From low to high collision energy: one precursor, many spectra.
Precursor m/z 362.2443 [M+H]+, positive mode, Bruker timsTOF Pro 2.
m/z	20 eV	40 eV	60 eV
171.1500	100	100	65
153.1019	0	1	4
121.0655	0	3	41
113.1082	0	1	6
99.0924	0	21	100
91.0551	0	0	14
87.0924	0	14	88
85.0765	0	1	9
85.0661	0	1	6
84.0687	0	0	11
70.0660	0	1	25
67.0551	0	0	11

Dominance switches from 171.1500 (C9H19N2O+) to 99.0924 (C5H11N2+) across the collision energy range.
fragments	171.1500 C9H19N2O+; 121.0655 C8H9O+; 99.0924 C5H11N2+; 91.0551 C7H7+; 87.0924 C4H11N2+; 84.0687 C4H8N2+; 70.0660 C4H8N+; 67.0551 C5H7+
formula	C20H31N3O3
smiles	COc1cccc(CC(C)NC(=O)N2CCN(C3CCOCC3)CC2)c1
name	N-[1-(3-methoxyphenyl)propan-2-yl]-4-(oxan-4-yl)piperazine-1-carboxamide
